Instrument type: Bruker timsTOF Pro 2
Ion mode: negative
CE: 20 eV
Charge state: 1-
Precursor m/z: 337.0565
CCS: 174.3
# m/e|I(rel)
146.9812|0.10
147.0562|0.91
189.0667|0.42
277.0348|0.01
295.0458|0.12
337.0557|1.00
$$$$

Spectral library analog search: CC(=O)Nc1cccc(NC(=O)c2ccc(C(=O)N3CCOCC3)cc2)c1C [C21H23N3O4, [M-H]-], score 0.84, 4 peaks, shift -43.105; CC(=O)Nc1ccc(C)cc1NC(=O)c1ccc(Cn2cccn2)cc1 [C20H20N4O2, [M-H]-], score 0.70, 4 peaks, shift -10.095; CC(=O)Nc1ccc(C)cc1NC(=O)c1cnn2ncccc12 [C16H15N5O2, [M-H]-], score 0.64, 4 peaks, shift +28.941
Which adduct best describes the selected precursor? [M-H]-
Identify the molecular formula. C16H13ClF2N2O2
Deduced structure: CC(=O)Nc1ccc(C)cc1NC(=O)c1cc(F)c(F)cc1Cl
